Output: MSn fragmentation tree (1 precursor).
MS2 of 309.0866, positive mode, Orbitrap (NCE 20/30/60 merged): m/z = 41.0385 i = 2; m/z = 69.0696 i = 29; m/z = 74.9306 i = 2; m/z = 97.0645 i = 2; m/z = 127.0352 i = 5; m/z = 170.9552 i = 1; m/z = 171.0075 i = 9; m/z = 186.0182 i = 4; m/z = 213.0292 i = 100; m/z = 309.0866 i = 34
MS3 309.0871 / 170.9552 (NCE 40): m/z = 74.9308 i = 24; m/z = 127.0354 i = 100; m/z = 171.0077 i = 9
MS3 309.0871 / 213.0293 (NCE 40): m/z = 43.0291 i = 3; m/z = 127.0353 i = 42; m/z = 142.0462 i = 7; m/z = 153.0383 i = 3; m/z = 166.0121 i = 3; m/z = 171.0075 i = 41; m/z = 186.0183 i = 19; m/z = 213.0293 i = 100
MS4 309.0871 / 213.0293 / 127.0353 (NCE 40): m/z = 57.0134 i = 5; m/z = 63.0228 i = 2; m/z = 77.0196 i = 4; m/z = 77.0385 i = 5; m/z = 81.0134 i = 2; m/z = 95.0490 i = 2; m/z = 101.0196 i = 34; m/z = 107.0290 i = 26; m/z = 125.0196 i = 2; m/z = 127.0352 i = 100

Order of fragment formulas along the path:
C15H15F2N2OS+, minus C6H8O gives C9H7F2N2S+
ADDUCT: [M+H]+
FORMULA: C15H14F2N2OS
SMILES: O=C(Nc1nc(-c2ccc(F)cc2F)cs1)C1CCCC1
